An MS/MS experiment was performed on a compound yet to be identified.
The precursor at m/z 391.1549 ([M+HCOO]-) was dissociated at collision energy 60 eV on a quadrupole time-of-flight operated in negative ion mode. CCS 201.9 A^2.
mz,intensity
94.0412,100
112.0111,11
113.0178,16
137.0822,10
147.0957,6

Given [M+HCOO]-, one obtains M = 391.1549 - 44.9982 = 346.1567 Da.
My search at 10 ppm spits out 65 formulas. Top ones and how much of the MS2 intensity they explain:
C13H20F2N6O3 +0.6 ppm, 100%
C11H22F4N6S +1.2 ppm, 100%
C15H26N2O5S +1.3 ppm, 100%
C16H22N6OS -2.6 ppm, 100%
Same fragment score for C16H22N6OS and C13H20F2N6O3; reported formula C16H22N6OS (error -2.6 ppm, RDBE 9).
Reading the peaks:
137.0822 C6H9N4-, loss of C11H14N2O3S
113.0178 C4H5N2S-, loss of C13H18N4O3
112.0111 C4H4N2S-, loss of C13H19N4O3
94.0412 C4H4N3-, loss of C13H19N3O3S
Fragments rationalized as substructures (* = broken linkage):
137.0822 *NCCNc1ncccn1
113.0178 *N(*)c1nc(C)cs1
112.0111 *N(*)c1nc(C)cs1
94.0412 *Nc1ncccn1
Annotation: Cc1csc(N2CCC(C(=O)NCCNc3ncccn3)CC2)n1, C16H22N6OS
